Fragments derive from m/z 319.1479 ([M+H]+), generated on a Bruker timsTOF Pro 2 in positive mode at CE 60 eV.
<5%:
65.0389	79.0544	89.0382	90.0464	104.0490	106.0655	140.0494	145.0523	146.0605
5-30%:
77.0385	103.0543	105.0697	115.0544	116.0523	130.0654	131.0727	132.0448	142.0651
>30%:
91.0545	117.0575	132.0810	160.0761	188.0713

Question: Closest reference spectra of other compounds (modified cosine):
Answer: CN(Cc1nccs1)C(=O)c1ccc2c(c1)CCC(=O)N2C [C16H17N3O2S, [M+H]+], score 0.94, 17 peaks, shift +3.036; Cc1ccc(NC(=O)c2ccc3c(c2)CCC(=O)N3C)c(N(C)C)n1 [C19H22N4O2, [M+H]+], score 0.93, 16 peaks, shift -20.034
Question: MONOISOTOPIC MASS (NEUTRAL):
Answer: 318.1402
Question: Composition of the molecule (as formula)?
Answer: C17H22N2O2S
Question: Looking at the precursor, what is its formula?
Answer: C17H23N2O2S+
Question: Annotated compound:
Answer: 1-methyl-6-(2-propyl-1,3-thiazolidine-3-carbonyl)-1,2,3,4-tetrahydroquinolin-2-one
Question: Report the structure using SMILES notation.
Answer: CCCC1SCCN1C(=O)c1ccc2c(c1)CCC(=O)N2C
